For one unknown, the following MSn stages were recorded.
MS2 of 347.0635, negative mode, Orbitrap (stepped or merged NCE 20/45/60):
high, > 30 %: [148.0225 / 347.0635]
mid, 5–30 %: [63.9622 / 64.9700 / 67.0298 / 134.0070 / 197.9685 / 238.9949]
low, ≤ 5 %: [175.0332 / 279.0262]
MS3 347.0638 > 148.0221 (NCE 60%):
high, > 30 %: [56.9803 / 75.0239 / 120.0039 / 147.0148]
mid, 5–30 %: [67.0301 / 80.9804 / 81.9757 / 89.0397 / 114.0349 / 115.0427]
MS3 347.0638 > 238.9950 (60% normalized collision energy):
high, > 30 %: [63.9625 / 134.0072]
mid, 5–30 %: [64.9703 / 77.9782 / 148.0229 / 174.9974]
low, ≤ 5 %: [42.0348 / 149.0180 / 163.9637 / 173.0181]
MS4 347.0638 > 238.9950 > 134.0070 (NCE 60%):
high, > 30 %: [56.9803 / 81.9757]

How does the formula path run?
C15H15N4O2S2- -(C6H8N2)-> C9H7N2O2S2- -(C2H3NO2S)-> C7H4NS-
adduct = [M-H]-
formula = C15H16N4O2S2
smiles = c12cc(S(=O)(=O)NC3CC(Cn4cccn4)C3)cnc1ccs2
